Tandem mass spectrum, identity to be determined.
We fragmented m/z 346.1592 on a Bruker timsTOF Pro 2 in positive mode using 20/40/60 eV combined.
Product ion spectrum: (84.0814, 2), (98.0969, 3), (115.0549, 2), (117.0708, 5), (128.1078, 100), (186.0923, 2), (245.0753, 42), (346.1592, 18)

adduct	[M+H]+
formula	C18H23N3O2S
name	5-methyl-2-{[2-(2-methylmorpholin-4-yl)ethyl]sulfanyl}-6-phenyl-1,4-dihydropyrimidin-4-one
smiles	Cc1c(-c2ccccc2)[nH]c(SCCN2CCOC(C)C2)nc1=O
